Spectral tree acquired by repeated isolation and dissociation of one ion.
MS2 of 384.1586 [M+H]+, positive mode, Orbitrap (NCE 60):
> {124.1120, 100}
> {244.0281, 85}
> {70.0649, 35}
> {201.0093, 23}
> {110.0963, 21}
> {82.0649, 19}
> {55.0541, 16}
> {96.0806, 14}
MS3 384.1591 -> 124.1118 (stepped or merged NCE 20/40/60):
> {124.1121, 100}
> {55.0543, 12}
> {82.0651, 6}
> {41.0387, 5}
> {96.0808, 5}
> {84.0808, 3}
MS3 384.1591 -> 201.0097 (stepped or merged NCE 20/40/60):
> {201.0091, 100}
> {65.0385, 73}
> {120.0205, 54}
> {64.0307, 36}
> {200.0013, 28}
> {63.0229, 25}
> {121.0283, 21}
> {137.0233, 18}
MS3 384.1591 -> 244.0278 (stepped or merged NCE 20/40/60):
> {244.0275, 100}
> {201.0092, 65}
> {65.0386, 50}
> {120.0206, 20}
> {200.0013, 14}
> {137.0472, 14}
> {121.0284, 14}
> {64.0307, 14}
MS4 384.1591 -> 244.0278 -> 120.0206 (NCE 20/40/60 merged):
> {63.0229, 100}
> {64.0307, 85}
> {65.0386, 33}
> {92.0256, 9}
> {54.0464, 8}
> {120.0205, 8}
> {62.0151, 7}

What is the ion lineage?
C17H26N3O5S+ -(C9H12N2O5S)-> C8H14N+
C17H26N3O5S+ -(C10H19N2O)-> C7H7NO4S+
C17H26N3O5S+ -(C8H16N2)-> C9H10NO5S+
{"formula": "C17H25N3O5S", "class": "Benzene and substituted derivatives / Benzenesulfonamides", "smiles": "C=CCN1CCCC1CNC(=O)c1cc(S(N)(=O)=O)cc(OC)c1OC", "name": "Veralipride"}
